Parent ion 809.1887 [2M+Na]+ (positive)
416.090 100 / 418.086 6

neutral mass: 393.0993
formula: C20H16ClN5O2
instrument: Bruker timsTOF Pro 2
collision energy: 20/40/60 eV combined
ccs: 275.4
